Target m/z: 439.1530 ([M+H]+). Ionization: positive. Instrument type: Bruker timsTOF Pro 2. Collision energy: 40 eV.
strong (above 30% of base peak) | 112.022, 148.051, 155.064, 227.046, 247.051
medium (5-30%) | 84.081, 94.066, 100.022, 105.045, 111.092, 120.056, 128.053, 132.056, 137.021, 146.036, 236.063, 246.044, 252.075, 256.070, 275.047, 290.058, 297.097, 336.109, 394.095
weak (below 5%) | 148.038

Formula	C19H21F3N6OS
Smiles	FC(F)(F)C1(c2nc(-c3cccnc3)no2)CCN(Cc2ncc(CN(C)C)s2)C1
